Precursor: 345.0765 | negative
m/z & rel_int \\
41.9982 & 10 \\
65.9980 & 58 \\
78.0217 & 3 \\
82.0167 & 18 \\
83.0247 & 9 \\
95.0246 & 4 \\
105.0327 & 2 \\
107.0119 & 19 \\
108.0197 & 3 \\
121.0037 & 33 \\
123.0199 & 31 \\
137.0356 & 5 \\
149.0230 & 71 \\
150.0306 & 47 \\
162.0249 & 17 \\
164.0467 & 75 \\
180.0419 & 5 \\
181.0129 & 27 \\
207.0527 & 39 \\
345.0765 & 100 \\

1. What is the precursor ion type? [M-H]-
2. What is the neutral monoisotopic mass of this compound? 346.0833
3. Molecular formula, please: C16H15ClN4O3
4. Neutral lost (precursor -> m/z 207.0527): C8H7Cl
5. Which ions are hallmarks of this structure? 41.9982 = cyanate
6. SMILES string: Cc1noc2ncn(CC(=O)NCCc3ccccc3Cl)c(=O)c12
7. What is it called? N-[2-(2-CHLOROPHENYL)ETHYL]-2-{3-METHYL-4-OXO-4H,5H-[1,2]OXAZOLO[5,4-D]PYRIMIDIN-5-YL}ACETAMIDE
8. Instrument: Orbitrap ID-X
9. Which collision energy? NCE 20/30/45/60 merged
